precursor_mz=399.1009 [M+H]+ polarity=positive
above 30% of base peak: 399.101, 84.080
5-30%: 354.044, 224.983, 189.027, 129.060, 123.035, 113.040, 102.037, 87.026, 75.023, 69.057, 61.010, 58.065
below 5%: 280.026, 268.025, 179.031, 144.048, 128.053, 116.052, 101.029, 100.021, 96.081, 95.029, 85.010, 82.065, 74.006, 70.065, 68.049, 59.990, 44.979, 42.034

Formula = C15H21F3N2O3S2
Fragments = 354.044 C13H15F3NO3S2+; 224.983 C7H4F3O3S+; 129.060 C6H11NS+; 102.037 C4H8NS+; 87.026 C4H7S+; 84.080 C5H10N+; 75.023 C6H3+; 61.010 C2H5S+
Neutral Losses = C2H7N (dimethylamine or ethylamine) to 354.044
Diagnostic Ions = 58.065 = dimethyliminium
Smiles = CN(C)CC1CSCCCN1S(=O)(=O)c1ccc(OC(F)(F)F)cc1
Instrument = Orbitrap ID-X, MSn scans merged into one pseudo-MS2
Collision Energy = NCE 20/40/45/60 merged
